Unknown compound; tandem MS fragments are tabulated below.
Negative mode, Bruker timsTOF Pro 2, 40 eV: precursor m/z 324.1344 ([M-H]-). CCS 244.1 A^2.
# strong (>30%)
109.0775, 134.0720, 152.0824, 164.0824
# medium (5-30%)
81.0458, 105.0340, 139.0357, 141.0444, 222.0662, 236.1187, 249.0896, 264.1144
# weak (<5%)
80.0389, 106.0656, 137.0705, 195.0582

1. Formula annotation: C16H18F3N3O
2. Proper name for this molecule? 3-propyl-N-(3,3,3-trifluoro-2-phenylpropyl)-1H-pyrazole-5-carboxamide
3. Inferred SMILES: CCCc1cc(C(=O)NCC(c2ccccc2)C(F)(F)F)[nH]n1
